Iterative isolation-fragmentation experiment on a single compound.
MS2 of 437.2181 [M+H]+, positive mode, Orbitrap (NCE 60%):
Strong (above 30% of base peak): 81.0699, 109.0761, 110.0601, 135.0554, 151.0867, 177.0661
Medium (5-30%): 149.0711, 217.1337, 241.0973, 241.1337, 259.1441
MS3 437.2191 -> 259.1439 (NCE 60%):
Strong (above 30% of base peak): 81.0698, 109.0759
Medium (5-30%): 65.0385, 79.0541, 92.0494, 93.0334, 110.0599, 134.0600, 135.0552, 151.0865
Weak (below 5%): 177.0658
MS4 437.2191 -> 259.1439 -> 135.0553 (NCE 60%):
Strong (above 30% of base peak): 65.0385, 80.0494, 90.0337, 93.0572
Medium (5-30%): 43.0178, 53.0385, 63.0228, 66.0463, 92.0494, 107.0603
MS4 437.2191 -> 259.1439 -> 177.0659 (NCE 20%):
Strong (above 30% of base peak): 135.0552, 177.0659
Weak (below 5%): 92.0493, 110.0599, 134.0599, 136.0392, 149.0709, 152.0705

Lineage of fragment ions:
C24H29N4O4+ -(C9H10N2O2)-> C15H19N2O2+ -(C8H12O)-> C7H7N2O+
C24H29N4O4+ -(C9H10N2O2)-> C15H19N2O2+ -(C6H10)-> C9H9N2O2+
{"formula": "C24H28N4O4", "smiles": "c1ccc(NC(=O)C2CCC(C(=O)Nc3cccc(NC(C)=O)c3)CC2)cc1NC(C)=O"}
